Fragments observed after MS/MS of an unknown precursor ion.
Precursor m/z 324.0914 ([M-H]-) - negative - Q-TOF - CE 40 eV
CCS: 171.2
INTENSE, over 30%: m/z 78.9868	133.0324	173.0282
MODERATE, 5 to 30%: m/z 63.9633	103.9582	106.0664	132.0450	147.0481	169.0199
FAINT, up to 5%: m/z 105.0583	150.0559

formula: C15H19NO5S
smiles: c1cc(C)c(C(=O)O)cc1NC(=O)CS(=O)(=O)C1CCCC1
name: 5-[2-(cyclopentanesulfonyl)acetamido]-2-methylbenzoic acid
